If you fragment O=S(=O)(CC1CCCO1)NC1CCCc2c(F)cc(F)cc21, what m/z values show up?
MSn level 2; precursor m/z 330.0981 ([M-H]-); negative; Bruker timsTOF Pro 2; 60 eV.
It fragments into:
61.970:208[NOS-] 63.963:814[O2S-] 78.973:408[HNO2S-] 79.982:999[H2NO2S-] 93.015:113 93.018:70 113.020:62[C6H3F2-] 127.037:322[C7H5F2-] 158.040:74 160.053:70 178.048:129 180.059:68
